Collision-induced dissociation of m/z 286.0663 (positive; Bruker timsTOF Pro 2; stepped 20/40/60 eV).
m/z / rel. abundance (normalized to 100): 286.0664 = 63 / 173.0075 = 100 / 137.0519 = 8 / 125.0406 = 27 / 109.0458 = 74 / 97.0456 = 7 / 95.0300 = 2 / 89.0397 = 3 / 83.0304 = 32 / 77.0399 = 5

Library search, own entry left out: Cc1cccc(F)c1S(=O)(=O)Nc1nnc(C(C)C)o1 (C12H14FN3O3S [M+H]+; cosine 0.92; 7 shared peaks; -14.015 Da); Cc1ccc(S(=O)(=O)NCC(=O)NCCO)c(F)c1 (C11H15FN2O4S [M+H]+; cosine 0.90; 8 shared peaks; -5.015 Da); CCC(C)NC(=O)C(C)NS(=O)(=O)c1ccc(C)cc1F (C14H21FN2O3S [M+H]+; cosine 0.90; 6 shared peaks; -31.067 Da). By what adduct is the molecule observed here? [M+H]+. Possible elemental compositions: C9H6F3N7O (+1.5 ppm), C11H12FN3O3S (+2.4 ppm), C6H7F4N7O2 (-2.5 ppm), C9H14F3N3S2 (+3.2 ppm), C16H9F2NO2 (-3.9 ppm); 40 CHNOPSFCl formulas within 10 ppm. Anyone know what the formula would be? C11H12FN3O3S. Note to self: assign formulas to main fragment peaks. 173.0075 C7H6FO2S+, 109.0458 C7H6F+, 97.0456 C6H6F+. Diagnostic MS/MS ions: 109.0458 = fluorobenzyl. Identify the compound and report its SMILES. CCc1nnc(NS(=O)(=O)c2ccc(C)cc2F)o1.
